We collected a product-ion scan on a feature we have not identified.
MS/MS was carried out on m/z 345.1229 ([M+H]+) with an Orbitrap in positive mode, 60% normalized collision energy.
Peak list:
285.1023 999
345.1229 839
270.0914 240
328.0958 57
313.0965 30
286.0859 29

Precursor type [M+H]+; M(neutral) = 345.1229 - 1.0073 = 344.1156 Da.
Formula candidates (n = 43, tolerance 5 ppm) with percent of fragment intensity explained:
C11H14F2N8O3 -0.2 ppm, 100%
C13H20N4O5S +0.5 ppm, 100%
C13H17F5N2O3 -0.9 ppm, 100%
C16H17ClN6O +1.1 ppm, 100%
C21H16N2O3 -1.4 ppm, 100%
Rather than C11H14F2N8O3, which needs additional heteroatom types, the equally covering C21H16N2O3 is selected (-1.4 ppm, RDBE 15).
Formulas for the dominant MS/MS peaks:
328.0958 C21H14NO3+, loss of ammonia (H3N)
313.0965 C20H13N2O2+, loss of methanol (CH4O)
285.1023 C19H13N2O+, loss of C2H4O2
270.0914 C19H12NO+, loss of C2H5NO2
Observed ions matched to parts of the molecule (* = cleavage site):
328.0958 *c1ccc2c(-c3ccccc3C(=O)OC)c3ccc(=N)cc-3oc2c1
313.0965 *C(=O)c1ccccc1-c1c2ccc(=N)cc-2oc2cc(N)ccc12
285.1023 *c1ccccc1-c1c2ccc(=N)cc-2oc2cc(N)ccc12
270.0914 *c1ccc2c(-c3ccccc3*)c3ccc(=N)cc-3oc2c1
Confirmed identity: Rhodamine 123 free base, C21H16N2O3, COC(=O)c1ccccc1-c1c2ccc(=N)cc-2oc2cc(N)ccc12
Predicted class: 1-benzopyrans
